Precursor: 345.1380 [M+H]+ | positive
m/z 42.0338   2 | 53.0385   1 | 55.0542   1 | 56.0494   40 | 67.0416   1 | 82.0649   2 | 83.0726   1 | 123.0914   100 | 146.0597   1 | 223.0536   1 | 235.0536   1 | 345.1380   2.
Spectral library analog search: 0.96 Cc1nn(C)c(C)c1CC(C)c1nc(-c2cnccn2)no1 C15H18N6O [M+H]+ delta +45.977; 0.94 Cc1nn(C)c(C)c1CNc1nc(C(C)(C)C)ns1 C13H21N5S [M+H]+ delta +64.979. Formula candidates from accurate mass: C17H20N4O2S (+0.1 ppm), C17H26ClO3P (-0.2 ppm), C16H22ClFN2O3 (+1.2 ppm); 34 CHNOPSFCl formulas within 5 ppm. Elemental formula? C17H20N4O2S. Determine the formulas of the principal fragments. 123.0914 C7H11N2+. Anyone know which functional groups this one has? sulfonamide, benzene ring, pyridine, pyrazole. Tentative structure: Cc1nn(C)c(C)c1CN(C)S(=O)(=O)c1cccc2cccnc12. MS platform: Orbitrap ID-X, MSn scans merged into one pseudo-MS2. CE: merged NCE 15/20/40/60.
